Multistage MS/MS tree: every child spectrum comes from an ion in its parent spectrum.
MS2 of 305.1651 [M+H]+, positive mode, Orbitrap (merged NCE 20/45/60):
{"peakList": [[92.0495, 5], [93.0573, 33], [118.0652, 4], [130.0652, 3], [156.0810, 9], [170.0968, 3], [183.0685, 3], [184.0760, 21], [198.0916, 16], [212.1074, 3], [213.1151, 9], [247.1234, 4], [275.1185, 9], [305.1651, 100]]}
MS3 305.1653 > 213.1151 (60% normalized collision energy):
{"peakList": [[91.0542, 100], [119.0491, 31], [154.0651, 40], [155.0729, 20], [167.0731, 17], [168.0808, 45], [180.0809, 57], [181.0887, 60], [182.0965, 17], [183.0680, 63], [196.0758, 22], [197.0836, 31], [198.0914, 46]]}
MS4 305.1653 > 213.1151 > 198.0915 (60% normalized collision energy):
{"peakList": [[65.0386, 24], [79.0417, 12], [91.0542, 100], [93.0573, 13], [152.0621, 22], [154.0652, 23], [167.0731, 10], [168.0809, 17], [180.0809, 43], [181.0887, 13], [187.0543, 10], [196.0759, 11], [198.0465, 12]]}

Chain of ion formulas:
C20H21N2O+ -(C6H6N)-> C14H15NO+ -(CH3)-> C13H12NO+
Q: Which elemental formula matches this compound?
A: C20H20N2O
Q: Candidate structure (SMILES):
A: CCC1CC(=Cc2cccnc2)C(=O)C(=Cc2cccnc2)C1
